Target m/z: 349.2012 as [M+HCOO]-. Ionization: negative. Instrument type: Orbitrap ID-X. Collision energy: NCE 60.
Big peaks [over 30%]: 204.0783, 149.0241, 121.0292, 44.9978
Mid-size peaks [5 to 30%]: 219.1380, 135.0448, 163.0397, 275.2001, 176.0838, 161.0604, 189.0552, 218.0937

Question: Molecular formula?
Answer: C19H28O3
Question: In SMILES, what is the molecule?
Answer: CCCCCCCc1c(O)cc(CC=C(C)C)c(O)c1C=O
Question: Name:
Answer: Flavoglaucin
Question: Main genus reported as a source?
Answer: Aspergillus
